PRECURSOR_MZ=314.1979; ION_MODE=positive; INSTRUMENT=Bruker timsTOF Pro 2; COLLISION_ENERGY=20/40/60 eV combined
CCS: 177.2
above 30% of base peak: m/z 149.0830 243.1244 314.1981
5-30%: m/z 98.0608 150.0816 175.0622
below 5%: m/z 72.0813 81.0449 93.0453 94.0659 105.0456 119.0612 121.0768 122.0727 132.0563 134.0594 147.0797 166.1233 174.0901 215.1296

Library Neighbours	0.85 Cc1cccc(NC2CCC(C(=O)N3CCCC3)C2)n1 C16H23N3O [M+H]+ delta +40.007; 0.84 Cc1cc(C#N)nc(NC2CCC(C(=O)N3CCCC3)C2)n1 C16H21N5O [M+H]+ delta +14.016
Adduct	[M+H]+
Formula	C17H23N5O
Smiles	N(c1ccnc2c1cnn2C)C1CCC(C(=O)N2CCCC2)C1
Name	1-methyl-N-[(1S,3R)-3-(pyrrolidine-1-carbonyl)cyclopentyl]-1H-pyrazolo[3,4-b]pyridin-4-amine
